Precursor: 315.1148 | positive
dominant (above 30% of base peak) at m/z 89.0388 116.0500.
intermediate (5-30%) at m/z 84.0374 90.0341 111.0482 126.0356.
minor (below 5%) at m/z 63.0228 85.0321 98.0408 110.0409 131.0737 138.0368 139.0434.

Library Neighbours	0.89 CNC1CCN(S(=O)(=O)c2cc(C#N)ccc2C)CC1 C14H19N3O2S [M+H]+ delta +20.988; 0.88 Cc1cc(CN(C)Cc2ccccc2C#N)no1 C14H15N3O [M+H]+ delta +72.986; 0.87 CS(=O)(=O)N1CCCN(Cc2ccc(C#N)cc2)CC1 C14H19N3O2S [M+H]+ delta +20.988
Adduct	[M+H]+
Neutral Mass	314.1067
Candidate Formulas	C14H16F2N2O4 (-0.9 ppm), C17H15FN2O3 (+2.7 ppm), C13H19F4O2P (+5.2 ppm); 54 CHNOPSFCl formulas within 10 ppm
Formula	C17H15FN2O3
Smiles	COCC(=O)Nc1ccc(OCc2cccc(C#N)c2)c(F)c1
Instrument	Bruker timsTOF Pro 2
Collision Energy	60 eV
Ccs	164.6
